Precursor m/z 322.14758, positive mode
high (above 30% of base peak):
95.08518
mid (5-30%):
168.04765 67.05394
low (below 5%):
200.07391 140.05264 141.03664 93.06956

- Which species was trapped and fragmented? [M+H]+
- Which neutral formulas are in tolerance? C11H22F3NO6 (+1.2 ppm), C17H23NO3S (+1.4 ppm), C11H24N5O2PS (+4.6 ppm); 15 CHNOPSFCl formulas within 5 ppm
- Provide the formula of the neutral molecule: C17H23NO3S
- Precursor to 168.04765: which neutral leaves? C9H14O2
- Which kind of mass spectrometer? Orbitrap ID-X
- CE: NCE 60
